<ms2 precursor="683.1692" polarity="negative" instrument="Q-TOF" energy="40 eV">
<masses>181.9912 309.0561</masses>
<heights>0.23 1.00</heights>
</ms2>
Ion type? [2M-H]-. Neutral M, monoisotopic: 342.0886. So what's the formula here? C14H18N2O6S. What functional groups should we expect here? carboxylic acid; methoxy; sulfonamide; carbamate; benzene ring; piperidine. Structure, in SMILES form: c1(S(=O)(=O)N2CCCCC2C(=O)O)ccc(NC(=O)OC)cc1. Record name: 1-{4-[(methoxycarbonyl)amino]benzenesulfonyl}piperidine-2-carboxylic acid.
